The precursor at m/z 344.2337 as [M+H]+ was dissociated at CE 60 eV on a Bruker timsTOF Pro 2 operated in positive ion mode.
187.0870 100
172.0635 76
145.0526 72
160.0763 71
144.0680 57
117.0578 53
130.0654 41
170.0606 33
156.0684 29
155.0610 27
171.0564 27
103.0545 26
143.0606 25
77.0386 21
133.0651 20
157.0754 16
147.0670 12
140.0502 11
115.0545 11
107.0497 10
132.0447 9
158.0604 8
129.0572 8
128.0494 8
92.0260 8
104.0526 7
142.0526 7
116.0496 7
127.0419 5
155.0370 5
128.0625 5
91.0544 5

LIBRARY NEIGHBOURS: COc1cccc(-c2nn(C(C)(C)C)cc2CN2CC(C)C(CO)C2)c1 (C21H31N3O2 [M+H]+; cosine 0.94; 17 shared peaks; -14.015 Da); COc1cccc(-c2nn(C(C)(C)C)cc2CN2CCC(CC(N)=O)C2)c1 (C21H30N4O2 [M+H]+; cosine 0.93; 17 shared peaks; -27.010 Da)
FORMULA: C20H29N3O2
FRAGMENTS: 187.0870 C11H11N2O+, 172.0635 C10H8N2O+, 144.0680 C9H8N2+
DIAGNOSTIC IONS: 77.0386 = phenyl
GROUPS: alcohol, methoxy, secondary amine, benzene ring, pyrazole
SMILES: COc1cccc(-c2nn(C(C)(C)C)cc2CNC2CCC(O)C2)c1
NAME: (1R,3S)-3-({[1-tert-butyl-3-(3-methoxyphenyl)-1H-pyrazol-4-yl]methyl}amino)cyclopentan-1-ol
